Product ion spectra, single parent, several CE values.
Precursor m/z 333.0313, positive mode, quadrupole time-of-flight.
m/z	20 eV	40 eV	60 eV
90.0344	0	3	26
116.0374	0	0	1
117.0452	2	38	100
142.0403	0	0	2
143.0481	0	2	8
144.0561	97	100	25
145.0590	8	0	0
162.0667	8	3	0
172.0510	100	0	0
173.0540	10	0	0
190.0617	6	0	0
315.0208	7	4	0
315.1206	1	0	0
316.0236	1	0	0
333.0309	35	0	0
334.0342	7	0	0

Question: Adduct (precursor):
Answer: [M+H]+
Question: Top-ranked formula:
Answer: C15H10Cl2N4O
Question: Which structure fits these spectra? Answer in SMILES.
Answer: O=C(Nc1cc(Cl)ccc1Cl)c1cccc(-n2cccn2)n1
Question: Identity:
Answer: N-(2,5-dichlorophenyl)-6-(1H-pyrazol-1-yl)pyridine-2-carboxamide
